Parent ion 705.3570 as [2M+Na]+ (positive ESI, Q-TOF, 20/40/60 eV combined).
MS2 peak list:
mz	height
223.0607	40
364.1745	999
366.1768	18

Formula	C18H23N5O2
Fragments	364.1745 C18H23N5NaO2+, 223.0607 C12H7N4O+
Smiles	O=C(NCc1cccnc1-n1cccn1)N(CC1CCOC1)C1CC1
Name	3-cyclopropyl-3-[(oxolan-3-yl)methyl]-1-{[2-(1H-pyrazol-1-yl)pyridin-3-yl]methyl}urea
